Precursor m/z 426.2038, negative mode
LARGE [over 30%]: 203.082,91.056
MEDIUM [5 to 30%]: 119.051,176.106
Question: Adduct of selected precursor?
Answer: [M+HCOO]-
Question: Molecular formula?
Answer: C22H27N3O3
Question: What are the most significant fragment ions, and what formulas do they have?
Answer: 203.082 C11H11N2O2-; 176.106 C11H14NO-; 119.051 C8H7O-; 91.056 C7H7-
Question: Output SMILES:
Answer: O=C(NCc1ccnc(OCC2CC2)c1)N1CCOC(Cc2ccccc2)C1
Question: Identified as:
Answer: 2-benzyl-N-{[2-(cyclopropylmethoxy)pyridin-4-yl]methyl}morpholine-4-carboxamide
Question: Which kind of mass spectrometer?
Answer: Bruker timsTOF Pro 2
Question: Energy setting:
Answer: 40 eV
Question: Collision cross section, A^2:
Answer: 210.1
